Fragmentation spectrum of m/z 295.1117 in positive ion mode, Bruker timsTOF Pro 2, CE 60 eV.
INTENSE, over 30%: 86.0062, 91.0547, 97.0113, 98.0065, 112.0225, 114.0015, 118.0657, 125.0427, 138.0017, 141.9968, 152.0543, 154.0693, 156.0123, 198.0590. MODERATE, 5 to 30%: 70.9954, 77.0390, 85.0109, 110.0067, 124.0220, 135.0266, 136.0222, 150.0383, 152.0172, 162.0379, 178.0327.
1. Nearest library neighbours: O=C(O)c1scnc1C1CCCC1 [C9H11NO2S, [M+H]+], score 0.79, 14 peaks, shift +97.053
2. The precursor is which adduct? [M+H]+
3. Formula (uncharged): C14H18N2O3S
4. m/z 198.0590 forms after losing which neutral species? C5H7NO
5. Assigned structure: O=C1CC(COC(=O)c2scnc2C2CCCC2)CN1
6. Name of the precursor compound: (5-oxopyrrolidin-3-yl)methyl 4-cyclopentyl-1,3-thiazole-5-carboxylate
